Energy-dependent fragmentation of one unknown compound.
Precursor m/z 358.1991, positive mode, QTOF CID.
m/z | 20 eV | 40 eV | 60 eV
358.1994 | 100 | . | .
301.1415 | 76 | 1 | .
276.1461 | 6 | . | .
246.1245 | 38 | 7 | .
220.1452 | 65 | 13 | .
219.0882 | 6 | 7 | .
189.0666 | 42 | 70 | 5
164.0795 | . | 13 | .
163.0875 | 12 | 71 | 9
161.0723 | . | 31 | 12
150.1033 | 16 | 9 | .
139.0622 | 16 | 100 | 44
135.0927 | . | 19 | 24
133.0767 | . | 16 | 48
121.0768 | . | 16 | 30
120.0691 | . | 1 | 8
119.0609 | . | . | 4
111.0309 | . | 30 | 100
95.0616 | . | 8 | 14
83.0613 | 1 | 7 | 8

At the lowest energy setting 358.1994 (C17H24N7O2+) is the base peak; at the highest, 111.0309 (C3H3N4O+) is.
1. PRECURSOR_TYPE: [M+H]+
2. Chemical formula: C17H23N7O2
3. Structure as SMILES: C1(=O)CCC(C(=O)Nc2nncn2CC)C(c2nccn2C)N1C1CC1
